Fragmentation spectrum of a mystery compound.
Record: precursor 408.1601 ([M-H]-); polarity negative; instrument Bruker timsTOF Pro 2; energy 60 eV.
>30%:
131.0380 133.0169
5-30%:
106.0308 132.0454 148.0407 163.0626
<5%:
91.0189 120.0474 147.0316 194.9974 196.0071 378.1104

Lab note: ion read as [M-H]-, so M = 408.1601 + 1.0073 = 409.1674 Da.
A 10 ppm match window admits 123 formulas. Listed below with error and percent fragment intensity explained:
C19H27N3O5S +0.6 ppm, 100%
C22H24ClN5O +1.1 ppm, 100%
C17H29F2N3O2S2 +1.1 ppm, 100%
C18H25FN5O3P -1.3 ppm, 100%
C21H24N5O2P +1.5 ppm, 100%
On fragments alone C19H27N3O5S and C22H24ClN5O are a draw. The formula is C19H27N3O5S (+0.6 ppm, RDBE 8).
Key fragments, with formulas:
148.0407 C8H6NO2-, loss of C11H20N2O3S
132.0454 C8H6NO-, loss of C11H20N2O4S
131.0380 C8H5NO-, loss of C11H21N2O4S
106.0308 C6H4NO-, loss of C13H22N2O4S
Which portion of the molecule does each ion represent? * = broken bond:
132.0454 *c1ccc(*)c(NC(C)=O)c1
131.0380 *c1ccc(*)c(NC(C)=O)c1
Identified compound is N-(2-methoxy-5-{[2-(pyrrolidine-1-carbonyl)piperidin-1-yl]sulfonyl}phenyl)acetamide; C19H27N3O5S; COc1ccc(S(=O)(=O)N2CCCCC2C(=O)N2CCCC2)cc1NC(C)=O
Record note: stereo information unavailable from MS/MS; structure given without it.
